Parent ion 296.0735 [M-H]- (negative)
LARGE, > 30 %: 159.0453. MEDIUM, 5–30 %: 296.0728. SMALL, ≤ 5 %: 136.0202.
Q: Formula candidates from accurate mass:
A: C10H12FN7OS (-0.1 ppm), C9H14ClF2N5O2 (+1.2 ppm), C17H12FNO3 (+2.2 ppm), C15H12ClN5 (+8.9 ppm), C10H17F2N3OS2 (+9.0 ppm); 43 CHNOPSFCl formulas within 10 ppm
Q: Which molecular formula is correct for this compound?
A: C17H12FNO3
Q: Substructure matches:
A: amide; benzene ring; aryl fluoride
Q: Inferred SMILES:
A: Cc1ccc2oc(C(=O)Nc3ccc(F)cc3)cc(=O)c2c1
Q: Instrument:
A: Bruker timsTOF Pro 2
Q: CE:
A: 20 eV
Q: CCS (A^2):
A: 170.7
